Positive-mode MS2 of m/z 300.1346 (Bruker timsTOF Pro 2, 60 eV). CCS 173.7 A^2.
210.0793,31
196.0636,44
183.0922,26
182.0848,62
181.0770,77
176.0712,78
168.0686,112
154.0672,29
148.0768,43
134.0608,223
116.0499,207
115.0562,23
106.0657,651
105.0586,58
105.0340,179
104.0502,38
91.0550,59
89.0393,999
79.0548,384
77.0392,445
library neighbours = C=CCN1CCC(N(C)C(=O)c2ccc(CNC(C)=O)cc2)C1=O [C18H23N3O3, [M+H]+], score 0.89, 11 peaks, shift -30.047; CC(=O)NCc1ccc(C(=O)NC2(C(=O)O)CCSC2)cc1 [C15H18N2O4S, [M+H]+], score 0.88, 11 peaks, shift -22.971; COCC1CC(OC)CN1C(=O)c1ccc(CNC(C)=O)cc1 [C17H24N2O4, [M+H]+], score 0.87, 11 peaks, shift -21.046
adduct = [M+H-CH3OH]+
candidate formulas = C17H21N3O4 (+1.0 ppm), C14H22FN3O5 (-2.4 ppm), C15H26FN3S2 (-5.1 ppm), C9H26ClN7O2S (-6.6 ppm), C13H27ClFNO5 (-8.0 ppm); 45 CHNOPSFCl formulas within 10 ppm
formula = C17H21N3O4
fragments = 181.0770 C12H9N2+, 168.0686 C11H8N2+, 134.0608 C8H8NO+, 116.0499 C8H6N+, 106.0657 C7H8N+, 89.0393 C7H5+, 79.0548 C6H7+, 77.0392 C6H5+
diagnostic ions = 91.0550 = benzyl/tropylium, 77.0392 = phenyl
smiles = COC1(c2noc(-c3ccc(CNC(C)=O)cc3)n2)CCOCC1
